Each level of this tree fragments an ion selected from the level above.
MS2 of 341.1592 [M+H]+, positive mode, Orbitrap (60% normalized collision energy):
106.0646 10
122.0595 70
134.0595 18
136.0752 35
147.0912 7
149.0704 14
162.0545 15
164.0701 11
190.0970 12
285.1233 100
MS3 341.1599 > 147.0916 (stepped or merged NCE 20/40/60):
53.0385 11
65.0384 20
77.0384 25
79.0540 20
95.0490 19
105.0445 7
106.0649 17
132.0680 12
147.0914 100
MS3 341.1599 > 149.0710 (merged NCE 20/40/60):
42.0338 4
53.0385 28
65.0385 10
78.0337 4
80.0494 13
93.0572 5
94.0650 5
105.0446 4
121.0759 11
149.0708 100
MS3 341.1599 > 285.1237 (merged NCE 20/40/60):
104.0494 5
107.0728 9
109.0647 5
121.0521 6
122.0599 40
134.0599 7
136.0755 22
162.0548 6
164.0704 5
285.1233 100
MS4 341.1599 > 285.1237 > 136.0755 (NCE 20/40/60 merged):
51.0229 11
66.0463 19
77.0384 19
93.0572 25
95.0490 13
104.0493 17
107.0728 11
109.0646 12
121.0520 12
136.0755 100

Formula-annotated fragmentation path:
C18H21N4O3+ -(C10H12N2O2)-> C8H9N2O+
C18H21N4O3+ -(C2H4N2)-> C16H17N2O3+ -(C8H7NO2)-> C8H10NO+
{"formula": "C18H20N4O3", "smiles": "COc1ccc(NC(=O)Cn2c(C)cc(-c3nnc(C)o3)c2C)cc1", "name": "2-[2,5-dimethyl-3-(5-methyl-1,3,4-oxadiazol-2-yl)-1H-pyrrol-1-yl]-N-(4-methoxyphenyl)acetamide"}
